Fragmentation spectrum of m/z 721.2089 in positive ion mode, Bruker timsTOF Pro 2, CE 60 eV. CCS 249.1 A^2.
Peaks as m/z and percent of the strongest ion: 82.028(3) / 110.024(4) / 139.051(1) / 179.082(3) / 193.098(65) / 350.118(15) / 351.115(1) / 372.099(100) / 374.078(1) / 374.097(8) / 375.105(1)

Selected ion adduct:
[2M+Na]+
Identify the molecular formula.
C16H19N3O4S
Assigned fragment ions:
372.099 C16H19N3NaO4S+, 193.098 C10H13N2O2+, 110.024 C5H4NO2+
Structure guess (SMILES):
Cc1cc(C(=O)N2CCCC(NS(=O)(=O)c3ccccc3)C2)on1
